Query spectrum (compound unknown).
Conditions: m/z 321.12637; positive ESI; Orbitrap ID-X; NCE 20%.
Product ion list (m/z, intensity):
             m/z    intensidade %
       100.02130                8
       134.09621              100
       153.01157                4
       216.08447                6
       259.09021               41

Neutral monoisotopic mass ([M+H]+): 321.12637 - 1.0073 = 320.1191 Da
31 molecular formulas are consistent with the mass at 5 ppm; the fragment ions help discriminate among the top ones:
C16H20N2O3S -1.2 ppm, 100%
C10H21N6O2PS +2.1 ppm, 100%
C9H17FN8O2S +3.7 ppm, 100%
Rather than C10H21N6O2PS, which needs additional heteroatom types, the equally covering C16H20N2O3S is selected (-1.2 ppm, RDBE 8).
Consistent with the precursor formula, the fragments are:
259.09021 C14H15N2OS+, loss of C2H6O2
153.01157 C6H5N2OS+, loss of C10H16O2
134.09621 C9H12N+, loss of C7H9NO3S
100.02130 C4H6NS+, loss of C12H15NO3
Note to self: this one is Cc1ccc(C(CNC(=O)Nc2cccs2)OCCO)cc1, C16H20N2O3S.
